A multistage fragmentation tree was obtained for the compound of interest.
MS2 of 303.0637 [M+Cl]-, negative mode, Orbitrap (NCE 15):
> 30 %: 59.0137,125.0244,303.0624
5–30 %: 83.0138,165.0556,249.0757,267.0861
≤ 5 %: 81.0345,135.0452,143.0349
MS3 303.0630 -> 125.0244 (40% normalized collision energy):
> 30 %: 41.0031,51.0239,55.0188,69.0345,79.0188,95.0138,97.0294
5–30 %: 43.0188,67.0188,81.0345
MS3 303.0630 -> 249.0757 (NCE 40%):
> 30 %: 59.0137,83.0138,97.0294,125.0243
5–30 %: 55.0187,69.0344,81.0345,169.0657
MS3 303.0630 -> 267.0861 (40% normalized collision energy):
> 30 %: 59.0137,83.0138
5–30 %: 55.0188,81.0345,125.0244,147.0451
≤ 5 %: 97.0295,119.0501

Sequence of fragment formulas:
C13H16ClO6- -(C7H11ClO3)-> C6H5O3-
C13H16ClO6- -(ClH3O)-> C13H13O5-
C13H16ClO6- -(ClH)-> C13H15O6-
{"formula": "C13H16O6", "smiles": "O1C(=O)CC(O)C1C(O)C(O)C(O)c1ccccc1", "name": "(4R,5S)-4-hydroxy-5-[(1S,2R,3R)-1,2,3-trihydroxy-3-phenylpropyl]oxolan-2-one"}
